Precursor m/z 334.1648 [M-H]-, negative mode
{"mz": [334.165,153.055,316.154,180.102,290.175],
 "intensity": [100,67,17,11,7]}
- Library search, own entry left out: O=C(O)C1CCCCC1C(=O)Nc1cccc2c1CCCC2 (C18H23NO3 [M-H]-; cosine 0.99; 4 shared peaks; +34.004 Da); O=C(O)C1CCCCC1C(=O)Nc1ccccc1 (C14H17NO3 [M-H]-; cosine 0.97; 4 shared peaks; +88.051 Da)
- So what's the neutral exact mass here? 335.1733
- What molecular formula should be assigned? C18H25NO5
- Fragmentation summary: 316.154 C18H22NO4-, 290.175 C17H24NO3-, 180.102 C10H14NO2-, 153.055 C8H9O3-
- Neutral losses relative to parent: H2O (water) to 316.154; CO2 (carbon dioxide) to 290.175
- Give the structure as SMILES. CCOCCOc1cccc(NC(=O)C2CCCCC2C(=O)O)c1
- Instrument: Orbitrap ID-X
- Which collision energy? NCE 20%
